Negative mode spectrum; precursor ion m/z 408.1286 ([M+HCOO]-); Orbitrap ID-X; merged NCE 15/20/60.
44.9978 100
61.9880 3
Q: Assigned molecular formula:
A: C17H16F3N5O
Q: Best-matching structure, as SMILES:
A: n1c(CCNC(=O)c2cn(C)nc2C(F)(F)F)ccn1-c1ccccc1
